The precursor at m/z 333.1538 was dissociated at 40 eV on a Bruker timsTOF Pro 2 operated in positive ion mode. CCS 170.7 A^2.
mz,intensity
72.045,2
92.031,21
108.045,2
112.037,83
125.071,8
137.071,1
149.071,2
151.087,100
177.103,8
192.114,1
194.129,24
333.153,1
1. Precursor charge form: [M+H]+
2. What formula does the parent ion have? C14H20F3N4O2+
3. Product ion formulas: 194.129 C10H16N3O+, 177.103 C10H13N2O+, 151.087 C8H11N2O+, 125.071 C6H9N2O+, 112.037 C3H5F3N+, 92.031 C3H4F2N+
4. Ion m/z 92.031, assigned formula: C3H4F2N+
5. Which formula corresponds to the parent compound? C14H19F3N4O2
6. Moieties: amide, methoxy, secondary amine, aniline nitrogen, pyridine, piperazine, trifluoromethyl
7. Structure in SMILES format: C(F)(F)(F)CNCC(=O)N1CCN(c2cc(OC)ccn2)CC1
